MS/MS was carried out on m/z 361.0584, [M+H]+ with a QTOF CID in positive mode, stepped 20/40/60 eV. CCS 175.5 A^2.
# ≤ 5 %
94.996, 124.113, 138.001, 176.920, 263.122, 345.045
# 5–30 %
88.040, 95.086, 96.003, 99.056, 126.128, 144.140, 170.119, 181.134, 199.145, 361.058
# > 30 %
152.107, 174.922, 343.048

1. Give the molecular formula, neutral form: C14H21BrN2O2S
2. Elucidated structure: CN(CC1CCCCC1O)C(=O)NCc1ccc(Br)s1
3. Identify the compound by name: 3-[(5-bromothiophen-2-yl)methyl]-1-[(2-hydroxycyclohexyl)methyl]-1-methylurea
